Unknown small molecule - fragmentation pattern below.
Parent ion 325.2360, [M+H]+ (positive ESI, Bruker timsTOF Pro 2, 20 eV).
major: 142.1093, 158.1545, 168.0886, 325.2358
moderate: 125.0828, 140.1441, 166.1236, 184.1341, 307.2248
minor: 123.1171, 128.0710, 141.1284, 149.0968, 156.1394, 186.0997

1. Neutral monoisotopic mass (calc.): 324.2274
2. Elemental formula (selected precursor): C15H29N6O2+
3. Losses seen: H2O (water) to 307.2248
4. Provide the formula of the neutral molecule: C15H28N6O2
5. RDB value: 5
6. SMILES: n1nc(N(C)C)[nH]c1CNC(=O)N1CCCC1(CO)CC(C)C
